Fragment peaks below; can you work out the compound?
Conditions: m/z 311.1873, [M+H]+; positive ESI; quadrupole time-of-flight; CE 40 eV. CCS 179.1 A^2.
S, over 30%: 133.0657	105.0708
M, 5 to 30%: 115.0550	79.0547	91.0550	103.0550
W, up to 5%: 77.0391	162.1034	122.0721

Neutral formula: C18H22N4O. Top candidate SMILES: CCc1ccccc1C(=O)NCc1nnc(C2CC2)n1C1CC1.
